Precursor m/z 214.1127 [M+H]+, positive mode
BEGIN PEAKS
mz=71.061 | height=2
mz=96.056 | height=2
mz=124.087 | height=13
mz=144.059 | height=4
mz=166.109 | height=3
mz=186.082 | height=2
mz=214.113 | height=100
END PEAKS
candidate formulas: C5H16FN5OS (-2.5 ppm), C8H15N5S (+2.8 ppm), C7H17ClFN3O (+4.7 ppm)
formula: C8H15N5S
smiles: CCNc1nc(NCC)nc(SC)n1
name: Simetryn
instrument: Orbitrap ID-X
collision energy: NCE 20%
